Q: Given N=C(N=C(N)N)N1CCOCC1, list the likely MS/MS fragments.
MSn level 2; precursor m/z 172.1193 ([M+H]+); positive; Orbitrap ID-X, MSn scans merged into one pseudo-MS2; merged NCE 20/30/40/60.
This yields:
172.119;1.00 <C6H14N5O+> | 60.055;0.63 <CH6N3+> | 69.044;0.33 <C3H5N2+> | 113.071;0.27 <C5H9N2O+> | 85.051;0.21 <C2H5N4+>
43.029;0.20 <CH3N2+> | 88.075;0.12 <C4H10NO+> | 130.097;0.12 | 68.024;0.10 <C2H2N3+> | 42.034;0.10 <C2H4N+>
155.093;0.07 <C6H11N4O+> | 70.065;0.06 <C4H8N+> | 44.049;0.02 <C2H6N+>
